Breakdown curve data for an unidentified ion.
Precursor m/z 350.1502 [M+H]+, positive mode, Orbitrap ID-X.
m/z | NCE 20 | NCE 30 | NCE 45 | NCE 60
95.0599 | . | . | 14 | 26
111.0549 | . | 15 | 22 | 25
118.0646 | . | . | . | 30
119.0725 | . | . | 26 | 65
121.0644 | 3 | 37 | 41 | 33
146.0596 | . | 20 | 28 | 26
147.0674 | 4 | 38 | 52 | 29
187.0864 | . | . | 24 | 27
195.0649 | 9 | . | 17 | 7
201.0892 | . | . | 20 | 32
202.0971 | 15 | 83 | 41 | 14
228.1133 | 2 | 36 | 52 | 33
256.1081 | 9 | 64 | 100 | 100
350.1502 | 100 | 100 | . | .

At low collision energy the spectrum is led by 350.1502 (C20H20N3O3+); at high energy, 256.1081 (C14H14N3O2+) takes over.
Product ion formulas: 256.1081 C14H14N3O2+; 228.1133 C13H14N3O+; 202.0971 C11H12N3O+; 201.0892 C11H11N3O+; 187.0864 C11H11N2O+; 147.0674 C9H9NO+; 146.0596 C9H8NO+; 121.0644 C8H9O+. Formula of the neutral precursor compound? C20H19N3O3. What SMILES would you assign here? Cc1ccc(Oc2ccc(NC(=O)C(C)Oc3ccccc3)cc2)nn1.
